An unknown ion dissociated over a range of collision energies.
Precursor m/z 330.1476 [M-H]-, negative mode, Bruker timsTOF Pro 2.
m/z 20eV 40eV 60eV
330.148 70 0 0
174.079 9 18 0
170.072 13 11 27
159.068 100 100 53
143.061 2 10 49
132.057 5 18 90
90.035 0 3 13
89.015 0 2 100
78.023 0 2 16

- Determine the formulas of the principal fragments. 174.079 C8H8N5-, 170.072 C10H8N3-, 159.068 C8H7N4-, 143.061 C9H7N2-
- Formula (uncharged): C18H17N7
- Structure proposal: c1cc(-c2ccc(CNc3ccc4nnc(C5CC5)n4n3)cc2)[nH]n1
